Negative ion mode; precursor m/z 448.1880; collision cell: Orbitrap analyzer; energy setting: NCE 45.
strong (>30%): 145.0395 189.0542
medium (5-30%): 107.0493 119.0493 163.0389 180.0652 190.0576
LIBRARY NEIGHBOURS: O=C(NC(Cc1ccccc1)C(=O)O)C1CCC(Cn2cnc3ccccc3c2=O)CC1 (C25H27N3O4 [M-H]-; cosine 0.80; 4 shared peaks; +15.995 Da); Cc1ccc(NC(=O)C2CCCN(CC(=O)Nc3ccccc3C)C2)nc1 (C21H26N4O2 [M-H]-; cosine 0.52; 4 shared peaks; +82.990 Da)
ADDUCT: [M-H]-
CANDIDATE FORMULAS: C25H27N3O5 (+0.5 ppm), C13H27F4N9O2S (+1.8 ppm), C15H34ClFN5O5P (-3.9 ppm); 83 CHNOPSFCl formulas within 5 ppm
FORMULA: C25H27N3O5
SMILES: O=C(NC(Cc1ccc(O)cc1)C(=O)O)C1CCC(Cn2cnc3ccccc3c2=O)CC1
